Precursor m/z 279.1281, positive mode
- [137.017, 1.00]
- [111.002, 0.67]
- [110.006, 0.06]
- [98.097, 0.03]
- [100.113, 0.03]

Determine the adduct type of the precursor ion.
[M+H]+
State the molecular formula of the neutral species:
C13H18N4OS
Deduce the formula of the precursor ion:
C13H19N4OS+
Structure, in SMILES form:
O=C(NCc1cn2ccsc2n1)N1CCCCCC1
MS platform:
Bruker timsTOF Pro 2
Energy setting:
60 eV
CCS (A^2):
164.0
